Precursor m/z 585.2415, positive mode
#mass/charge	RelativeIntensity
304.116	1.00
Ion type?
[2M+Na]+
Neutral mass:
281.1263
Which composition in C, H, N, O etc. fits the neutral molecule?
C14H19NO5
Assigned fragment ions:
304.116 C14H19NNaO5+
Instrument:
Bruker timsTOF Pro 2
Collision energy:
20 eV
Collision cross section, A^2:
218.9
